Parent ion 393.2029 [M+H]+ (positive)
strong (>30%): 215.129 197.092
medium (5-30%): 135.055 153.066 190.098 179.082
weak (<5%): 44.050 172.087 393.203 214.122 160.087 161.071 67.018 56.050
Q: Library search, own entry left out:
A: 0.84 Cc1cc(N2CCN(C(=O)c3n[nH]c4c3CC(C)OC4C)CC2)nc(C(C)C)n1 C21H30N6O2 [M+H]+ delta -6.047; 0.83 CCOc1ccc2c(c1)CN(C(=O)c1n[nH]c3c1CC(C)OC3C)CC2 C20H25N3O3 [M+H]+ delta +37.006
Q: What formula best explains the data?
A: C21H24N6O2
Q: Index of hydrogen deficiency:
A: 13
Q: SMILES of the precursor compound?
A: CC1Cc2c(C(=O)N3CCn4c(Cc5ccccc5)nnc4C3)n[nH]c2C(C)O1
Q: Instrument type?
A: Orbitrap ID-X
Q: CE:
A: 45% (normalized)
